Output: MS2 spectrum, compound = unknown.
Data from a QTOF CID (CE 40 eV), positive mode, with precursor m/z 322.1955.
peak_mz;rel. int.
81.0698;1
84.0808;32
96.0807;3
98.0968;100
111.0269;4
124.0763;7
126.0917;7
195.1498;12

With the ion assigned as [M+H]+, the free molecule has mass 322.1955 - 1.0073 = 321.1882.
Mass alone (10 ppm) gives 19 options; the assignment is C17H27N3OS, error +2.3 ppm, RDBE 6.
Fragment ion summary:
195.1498 C11H19N2O+, loss of C6H9NS
126.0917 C7H12NO+, loss of C10H16N2S
124.0763 C7H10NO+, loss of C10H18N2S
111.0269 C6H7S+, loss of C11H21N3O
98.0968 C6H12N+, loss of C11H16N2OS
84.0808 C5H10N+, loss of C12H18N2OS; tetrahydropyridinium (piperidine type)
Here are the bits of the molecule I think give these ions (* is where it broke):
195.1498 *C(=O)N1CCC(CN2CCCC2)CC1
126.0917 *CC1CCN(C(*)=O)CC1
124.0763 *CC1CCN(C(*)=O)CC1
111.0269 *CCc1cccs1
Record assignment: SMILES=O=C(NCCc1cccs1)N1CCC(CN2CCCC2)CC1; formula=C17H27N3OS
